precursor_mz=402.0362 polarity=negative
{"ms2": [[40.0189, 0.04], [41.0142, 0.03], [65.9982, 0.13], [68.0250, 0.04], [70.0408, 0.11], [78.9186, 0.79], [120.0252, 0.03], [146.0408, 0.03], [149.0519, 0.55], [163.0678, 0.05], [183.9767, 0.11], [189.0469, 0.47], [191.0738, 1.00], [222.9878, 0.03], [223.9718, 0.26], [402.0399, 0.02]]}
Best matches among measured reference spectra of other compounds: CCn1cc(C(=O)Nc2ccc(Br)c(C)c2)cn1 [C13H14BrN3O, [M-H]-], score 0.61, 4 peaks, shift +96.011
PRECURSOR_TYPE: [M-H]-
What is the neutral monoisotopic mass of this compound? 403.0444
Formula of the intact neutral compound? C17H15BrFN5O
Which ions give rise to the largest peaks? 191.0738 C9H8FN4-; 189.0469 C10H6FN2O-; 183.9767 C7H7BrN-; 78.9186 Br-; 68.0250 C2H2N3-
Which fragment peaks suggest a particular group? 78.9186 = bromide
Structure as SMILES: Cc1ccc(NC(=O)c2nnn(Cc3ccc(F)cc3)c2N)c(Br)c1
Instrument: Orbitrap ID-X
Which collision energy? 30% (normalized)
